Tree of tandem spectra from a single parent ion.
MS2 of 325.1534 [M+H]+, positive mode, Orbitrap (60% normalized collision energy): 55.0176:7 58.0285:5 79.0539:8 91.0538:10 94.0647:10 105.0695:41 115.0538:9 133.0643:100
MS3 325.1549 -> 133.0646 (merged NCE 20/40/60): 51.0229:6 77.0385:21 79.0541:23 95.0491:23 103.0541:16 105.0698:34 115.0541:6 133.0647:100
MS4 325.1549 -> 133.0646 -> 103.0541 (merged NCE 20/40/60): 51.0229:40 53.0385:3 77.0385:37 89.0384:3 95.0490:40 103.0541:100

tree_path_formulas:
C19H21N2O3+ -(C10H12N2O2)-> C9H9O+ -(CH2O)-> C8H7+
FORMULA: C19H20N2O3
SMILES: CNC(=O)c1cccc(NC(=O)CC2OCCc3ccccc32)c1
